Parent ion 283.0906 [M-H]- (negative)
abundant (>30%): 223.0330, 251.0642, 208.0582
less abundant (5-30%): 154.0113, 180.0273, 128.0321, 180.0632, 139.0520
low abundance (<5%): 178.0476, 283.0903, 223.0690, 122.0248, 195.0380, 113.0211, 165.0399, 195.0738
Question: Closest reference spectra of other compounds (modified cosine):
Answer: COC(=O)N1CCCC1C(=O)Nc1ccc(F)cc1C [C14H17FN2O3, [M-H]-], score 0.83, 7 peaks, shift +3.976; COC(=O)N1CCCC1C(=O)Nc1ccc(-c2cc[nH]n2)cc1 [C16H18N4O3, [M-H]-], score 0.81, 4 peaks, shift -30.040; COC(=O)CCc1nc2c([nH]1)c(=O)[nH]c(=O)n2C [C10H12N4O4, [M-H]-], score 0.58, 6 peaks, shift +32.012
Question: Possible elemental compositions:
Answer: C13H14F2N2O3 (+2.2 ppm), C11H11F3N6 (-6.5 ppm), C9H21N2O4PS (+6.7 ppm); 30 CHNOPSFCl formulas within 10 ppm
Question: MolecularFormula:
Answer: C13H14F2N2O3
Question: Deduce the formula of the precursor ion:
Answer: C13H13F2N2O3-
Question: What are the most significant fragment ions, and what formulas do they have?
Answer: 251.0642 C12H9F2N2O2-, 223.0330 C10H5F2N2O2-, 208.0582 C11H8F2NO-
Question: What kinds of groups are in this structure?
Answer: amide; methoxy; carbamate; benzene ring; pyrrolidine; aryl fluoride
Question: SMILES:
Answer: COC(=O)N1CCCC1C(=O)Nc1ccc(F)c(F)c1
Question: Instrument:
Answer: Bruker timsTOF Pro 2
Question: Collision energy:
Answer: stepped 20/40/60 eV
Question: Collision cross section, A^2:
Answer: 161.0
